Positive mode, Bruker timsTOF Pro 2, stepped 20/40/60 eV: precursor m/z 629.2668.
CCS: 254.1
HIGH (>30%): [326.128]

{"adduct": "[2M+Na]+", "formula": "C16H18FN3O2", "precursor_ion": "C32H36F2N6NaO4+"}
